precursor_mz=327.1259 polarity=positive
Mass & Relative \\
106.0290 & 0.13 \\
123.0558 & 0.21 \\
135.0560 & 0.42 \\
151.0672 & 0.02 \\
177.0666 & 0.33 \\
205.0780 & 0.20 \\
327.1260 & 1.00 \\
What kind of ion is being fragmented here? [M+H]+
Neutral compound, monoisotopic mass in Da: 326.1179
Possible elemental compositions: C17H15FN4O2 (+2.2 ppm), C14H21F3O3S (+7.0 ppm), C11H20ClFN4O4 (+8.9 ppm); 55 CHNOPSFCl formulas within 10 ppm
Anyone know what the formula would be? C17H15FN4O2
Precursor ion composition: C17H16FN4O2+
Identify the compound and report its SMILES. Cc1ccc(-c2noc(CCNC(=O)c3ccncc3)n2)cc1F
MS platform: Bruker timsTOF Pro 2
Which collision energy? 20 eV
CCS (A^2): 180.5
